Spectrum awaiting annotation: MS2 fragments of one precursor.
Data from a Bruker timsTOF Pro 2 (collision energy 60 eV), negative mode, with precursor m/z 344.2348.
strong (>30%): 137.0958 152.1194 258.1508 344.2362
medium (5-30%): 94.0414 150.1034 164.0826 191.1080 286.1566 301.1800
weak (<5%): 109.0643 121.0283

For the [M-H]- case the neutral comes to 344.2348 + 1.0073 = 345.2421 Da.
Elemental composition C20H31N3O2 (+1.3 ppm, RDBE 7), picked from 14 formulas within 10 ppm.
Annotated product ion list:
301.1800 C17H23N3O2-, loss of C3H7
286.1566 C16H20N3O2-, loss of C4H10
191.1080 C12H15O2-, loss of C8H15N3
164.0826 C8H10N3O-, loss of C12H20O
152.1194 C8H14N3-, loss of C12H16O2
150.1034 C8H12N3-, loss of C12H18O2
137.0958 C9H13O-, loss of C11H17N3O
109.0643 C7H9O-, loss of C13H21N3O
94.0414 C4H4N3-, loss of C16H26O2
Fragment-to-structure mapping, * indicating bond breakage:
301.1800 *Cc1cc(NC(=O)CC23CC4CC(CC(O)(C4)C2)C3)n(C)n1
286.1566 *c1cc(NC(=O)CC23CC4CC(CC(O)(C4)C2)C3)n(C)n1
191.1080 *C(=O)CC12CC3CC(CC(O)(C3)C1)C2
152.1194 *Nc1cc(CC(C)C)nn1C
The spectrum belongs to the C20H31N3O2 compound CC(C)Cc1cc(NC(=O)CC23CC4CC(CC(O)(C4)C2)C3)n(C)n1.
